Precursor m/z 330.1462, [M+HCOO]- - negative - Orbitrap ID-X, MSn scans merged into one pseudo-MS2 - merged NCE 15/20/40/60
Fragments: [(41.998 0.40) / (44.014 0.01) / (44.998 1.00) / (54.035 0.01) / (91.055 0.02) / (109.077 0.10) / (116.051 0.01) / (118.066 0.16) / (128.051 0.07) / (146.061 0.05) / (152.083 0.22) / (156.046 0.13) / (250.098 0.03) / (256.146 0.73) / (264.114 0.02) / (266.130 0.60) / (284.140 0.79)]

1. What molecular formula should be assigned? C16H19N3O2
2. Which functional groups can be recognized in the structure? amide, alcohol, benzene ring, pyrazole
3. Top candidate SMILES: CCc1nn(C)cc1C(=O)NC1c2ccccc2CC1O
